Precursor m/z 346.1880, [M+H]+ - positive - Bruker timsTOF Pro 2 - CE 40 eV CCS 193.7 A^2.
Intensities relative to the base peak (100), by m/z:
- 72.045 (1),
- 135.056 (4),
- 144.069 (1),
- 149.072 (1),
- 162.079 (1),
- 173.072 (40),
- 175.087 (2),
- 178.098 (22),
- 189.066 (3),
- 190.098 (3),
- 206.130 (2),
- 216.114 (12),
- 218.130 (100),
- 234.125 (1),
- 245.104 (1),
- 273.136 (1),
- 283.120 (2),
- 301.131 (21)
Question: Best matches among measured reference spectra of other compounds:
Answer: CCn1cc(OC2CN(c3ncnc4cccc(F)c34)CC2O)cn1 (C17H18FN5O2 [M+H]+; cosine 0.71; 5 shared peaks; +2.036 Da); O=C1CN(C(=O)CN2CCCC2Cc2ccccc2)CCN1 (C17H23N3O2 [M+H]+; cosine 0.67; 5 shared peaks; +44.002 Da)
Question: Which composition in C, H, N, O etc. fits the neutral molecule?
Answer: C17H23N5O3
Question: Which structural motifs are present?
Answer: amide, alcohol, pyridine, pyrrolidine, pyrazole
Question: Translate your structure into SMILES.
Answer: N(C)(C)C(=O)c1ccc(N2CC(O)C(Oc3cnn(CC)c3)C2)nc1
